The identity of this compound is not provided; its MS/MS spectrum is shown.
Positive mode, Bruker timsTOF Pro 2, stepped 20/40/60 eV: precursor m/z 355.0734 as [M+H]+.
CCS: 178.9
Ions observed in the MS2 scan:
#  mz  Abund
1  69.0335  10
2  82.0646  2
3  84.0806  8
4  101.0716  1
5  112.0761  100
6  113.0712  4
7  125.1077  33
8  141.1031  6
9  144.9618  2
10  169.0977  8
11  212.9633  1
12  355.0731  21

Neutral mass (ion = [M+H]+): 355.0734 - 1.0073 = 354.0661 Da.
Formula: C15H16Cl2N4O2, +3.1 ppm, RDBE 9 (one of 142 candidates at 10 ppm).
Identify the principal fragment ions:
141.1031 C7H13N2O+, loss of C8H4Cl2N2O
125.1077 C7H13N2+, loss of C8H4Cl2N2O2
112.0761 C6H10NO+, loss of C9H7Cl2N3O
84.0806 C5H10N+, loss of C10H7Cl2N3O2
69.0335 C4H5O+, loss of C11H12Cl2N4O
Substructure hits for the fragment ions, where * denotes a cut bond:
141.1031 *N(C)CCN1CCCC1=O
112.0761 *CCN1CCCC1=O
69.0335 *CCCC(*)=O
Annotation: CN(CCN1CCCC1=O)c1nc(-c2cc(Cl)cc(Cl)c2)no1, C15H16Cl2N4O2
